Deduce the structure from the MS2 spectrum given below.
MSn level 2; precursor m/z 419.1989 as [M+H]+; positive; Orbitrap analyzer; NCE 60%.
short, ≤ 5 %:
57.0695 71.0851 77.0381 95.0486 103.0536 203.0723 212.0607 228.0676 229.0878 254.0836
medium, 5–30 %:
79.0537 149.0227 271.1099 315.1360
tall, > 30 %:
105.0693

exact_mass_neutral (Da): 418.1917
Deduce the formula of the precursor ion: C23H24FN6O+
Fragment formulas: 315.1360 C15H16FN6O+, 271.1099 C13H12FN6+, 105.0693 C8H9+
What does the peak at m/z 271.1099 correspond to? C13H12FN6+
Loss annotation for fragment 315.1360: C8H8
Formula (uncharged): C23H23FN6O
Double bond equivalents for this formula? 15
What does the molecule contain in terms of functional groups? aniline nitrogen; benzene ring; morpholine; pyrazole; pyrimidine; aryl fluoride
Propose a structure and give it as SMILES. CC(Nc1nc(N2CCOCC2)c2cnn(-c3ccc(F)cc3)c2n1)c1ccccc1
